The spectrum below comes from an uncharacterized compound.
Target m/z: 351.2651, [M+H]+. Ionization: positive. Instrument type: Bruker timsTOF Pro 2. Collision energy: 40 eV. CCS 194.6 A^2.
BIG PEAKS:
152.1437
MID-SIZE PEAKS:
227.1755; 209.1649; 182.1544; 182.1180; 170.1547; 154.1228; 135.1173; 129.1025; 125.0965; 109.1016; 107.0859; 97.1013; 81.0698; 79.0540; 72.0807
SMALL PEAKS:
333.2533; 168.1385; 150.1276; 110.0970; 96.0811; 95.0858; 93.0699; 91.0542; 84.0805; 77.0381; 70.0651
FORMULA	C20H34N2O3
NAME	3-cyclopentyl-N-(2-{7,7-dimethyl-6-oxa-9-azaspiro[4.5]decan-9-yl}-2-oxoethyl)propanamide
SMILES	C(CC1CCCC1)C(=O)NCC(=O)N1CC(C)(C)OC2(CCCC2)C1
